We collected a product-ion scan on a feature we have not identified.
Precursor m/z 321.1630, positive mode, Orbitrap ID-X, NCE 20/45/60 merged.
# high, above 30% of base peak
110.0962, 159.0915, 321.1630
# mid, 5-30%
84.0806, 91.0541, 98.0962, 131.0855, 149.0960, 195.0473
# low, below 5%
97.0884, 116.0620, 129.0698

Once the [M+H]+ adduct is accounted for, M = 321.1630 - 1.0073 = 320.1557 Da.
Against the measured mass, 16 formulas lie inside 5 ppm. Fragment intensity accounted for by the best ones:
C17H24N2O2S -0.4 ppm, 100%
C15H18F2N6 -1.2 ppm, 92%
C12H19F3N6O -4.7 ppm, 68%
The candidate C17H24N2O2S wins on explained fragment intensity; error -0.4 ppm, RDBE 7.
Consistent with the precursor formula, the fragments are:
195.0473 C10H11O2S+, loss of C7H14N2
110.0962 C7H12N+, loss of C10H13NO2S
98.0962 C6H12N+, loss of C11H13NO2S
91.0541 C7H7+, loss of C10H18N2O2S; benzyl/tropylium
84.0806 C5H10N+, loss of C12H15NO2S
Annotated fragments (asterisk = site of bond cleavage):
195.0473 *S(=O)(=O)c1ccc2c(c1)CCCC2
110.0962 *CC(C*)N1CCCC1
84.0806 *C(*)N1CCCC1
Correct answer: O=S(=O)(c1ccc2c(c1)CCCC2)N1CC(N2CCCC2)C1 with formula C17H24N2O2S
